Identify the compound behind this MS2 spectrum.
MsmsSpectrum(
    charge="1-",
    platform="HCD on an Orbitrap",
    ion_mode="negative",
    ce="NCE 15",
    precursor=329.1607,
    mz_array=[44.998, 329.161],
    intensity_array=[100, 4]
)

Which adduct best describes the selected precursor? [M+HCOO]-
Write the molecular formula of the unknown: C16H20N4O
Which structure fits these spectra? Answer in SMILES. N#Cc1ncc2cc(CO)n(CCC3CCCCC3)c2n1
What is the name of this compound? 7-(2-cyclohexylethyl)-6-(hydroxymethyl)-7H-pyrrolo[2,3-d]pyrimidine-2-carbonitrile
